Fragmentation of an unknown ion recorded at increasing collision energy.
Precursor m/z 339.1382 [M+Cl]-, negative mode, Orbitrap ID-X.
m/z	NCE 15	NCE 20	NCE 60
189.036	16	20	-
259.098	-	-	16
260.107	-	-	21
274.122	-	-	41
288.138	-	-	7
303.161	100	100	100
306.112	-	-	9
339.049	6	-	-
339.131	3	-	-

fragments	303.161 C19H19N4-, 274.122 C17H14N4-, 260.107 C16H12N4-, 259.098 C16H11N4-
formula	C19H20N4
smiles	[nH]1c(CCC)nc2c(C)cc(-c3nc4ccccc4n3C)cc12
